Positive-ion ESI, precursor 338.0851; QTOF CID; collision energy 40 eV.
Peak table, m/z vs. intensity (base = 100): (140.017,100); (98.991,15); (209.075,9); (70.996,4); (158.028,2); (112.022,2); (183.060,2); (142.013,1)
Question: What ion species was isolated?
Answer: [M+H]+
Question: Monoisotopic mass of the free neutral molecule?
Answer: 337.0764
Question: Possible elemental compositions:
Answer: C14H16ClN5OS (+4.2 ppm), C8H16Cl2F3N7 (-5.4 ppm), C16H11N5O4 (-9.7 ppm); 87 CHNOPSFCl formulas within 10 ppm
Question: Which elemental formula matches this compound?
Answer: C14H16ClN5OS
Question: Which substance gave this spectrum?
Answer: 5-chloro-4-[4-(2,5-dimethyl-1,3-thiazole-4-carbonyl)piperazin-1-yl]pyrimidine
Question: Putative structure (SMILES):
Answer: Cc1nc(C(=O)N2CCN(c3ncncc3Cl)CC2)c(C)s1
